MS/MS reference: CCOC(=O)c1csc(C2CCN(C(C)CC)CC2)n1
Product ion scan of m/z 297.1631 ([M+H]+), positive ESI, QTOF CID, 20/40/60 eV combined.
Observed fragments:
138.038 65
139.033 70
167.028 103
167.064 113
195.059 306
241.101 86
251.122 61
297.164 999
Ion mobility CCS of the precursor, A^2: 168.5
